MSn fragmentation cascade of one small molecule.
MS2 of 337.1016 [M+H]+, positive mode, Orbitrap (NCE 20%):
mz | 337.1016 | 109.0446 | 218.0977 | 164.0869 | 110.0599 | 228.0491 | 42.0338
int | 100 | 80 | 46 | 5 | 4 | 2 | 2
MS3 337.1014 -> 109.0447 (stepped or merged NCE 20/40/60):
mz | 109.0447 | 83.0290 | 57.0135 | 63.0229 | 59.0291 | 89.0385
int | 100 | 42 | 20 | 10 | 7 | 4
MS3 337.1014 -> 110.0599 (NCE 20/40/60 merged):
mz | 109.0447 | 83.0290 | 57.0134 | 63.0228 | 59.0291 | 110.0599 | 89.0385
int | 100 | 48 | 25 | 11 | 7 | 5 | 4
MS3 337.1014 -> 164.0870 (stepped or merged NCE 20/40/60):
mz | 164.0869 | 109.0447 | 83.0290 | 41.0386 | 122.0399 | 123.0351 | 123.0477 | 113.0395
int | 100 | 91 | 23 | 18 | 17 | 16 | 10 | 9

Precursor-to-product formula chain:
C16H18FN2O3S+ -(C9H12N2O3S)-> C7H6F+
C16H18FN2O3S+ -(C10H10FNO2S)-> C6H8NO+
What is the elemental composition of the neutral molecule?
C16H17FN2O3S
Structure, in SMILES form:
C1C(Oc2ccnc(C)c2)CN1S(=O)(=O)Cc1ccc(F)cc1
